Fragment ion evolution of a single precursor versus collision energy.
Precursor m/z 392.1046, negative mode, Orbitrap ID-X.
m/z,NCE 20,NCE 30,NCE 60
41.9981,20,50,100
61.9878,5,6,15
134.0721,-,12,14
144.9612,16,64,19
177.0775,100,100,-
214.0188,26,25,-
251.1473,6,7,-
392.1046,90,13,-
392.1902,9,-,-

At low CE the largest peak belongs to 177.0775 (C8H9N4O-); by high CE, 41.9981 (CNO-) is largest.
adduct: [M-H]-
fragments: 214.0188 C10H10Cl2N-; 177.0775 C8H9N4O-; 144.9612 C6H3Cl2-; 134.0721 C7H8N3-; 41.9981 CNO-
formula: C18H21Cl2N5O
name: 2-(3,4-dichlorophenyl)-N-{2-methyl-5H,6H,7H,8H-[1,2,4]triazolo[1,5-a]pyridin-6-yl}pyrrolidine-1-carboxamide
smiles: C1CCN(C(=O)NC2CCc3nc(C)nn3C2)C1c1ccc(Cl)c(Cl)c1
